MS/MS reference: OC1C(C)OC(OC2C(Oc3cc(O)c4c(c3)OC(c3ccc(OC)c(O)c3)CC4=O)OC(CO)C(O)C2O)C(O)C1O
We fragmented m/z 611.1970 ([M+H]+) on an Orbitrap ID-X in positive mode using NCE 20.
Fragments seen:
71.0487	12	C4H7O+
85.0279	22	C4H5O2+
129.0541	16	C6H9O3+
177.0545	4	C10H9O3+
195.0284	5	C9H7O5+
263.0547	4	C13H11O6+
303.0864	100	C16H15O6+
345.0968	4	C18H17O7+
